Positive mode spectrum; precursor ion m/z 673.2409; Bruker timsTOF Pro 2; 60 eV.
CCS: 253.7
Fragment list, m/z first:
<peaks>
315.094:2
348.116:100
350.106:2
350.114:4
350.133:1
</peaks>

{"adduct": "[2M+Na]+", "neutral_mass": "325.1260", "formula": "C15H20FN3O2S"}
